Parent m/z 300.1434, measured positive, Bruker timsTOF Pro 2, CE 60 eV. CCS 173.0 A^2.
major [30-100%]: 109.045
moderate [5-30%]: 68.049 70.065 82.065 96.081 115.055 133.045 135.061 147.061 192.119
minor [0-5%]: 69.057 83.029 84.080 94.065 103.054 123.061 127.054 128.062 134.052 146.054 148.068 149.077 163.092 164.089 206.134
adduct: [M+H]+
formula: C15H22FNO2S
smiles: CS(=O)(=O)CCN1CCC(Cc2cccc(F)c2)CC1
